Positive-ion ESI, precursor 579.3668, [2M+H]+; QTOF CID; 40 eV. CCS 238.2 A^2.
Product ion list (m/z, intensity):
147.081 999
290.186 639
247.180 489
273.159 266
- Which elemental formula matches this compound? C16H23N3O2
- PRECURSOR_FORMULA: C32H47N6O4+
- Structure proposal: CCCc1ccc(C(=O)N2CCCN(C(N)=O)CC2)cc1
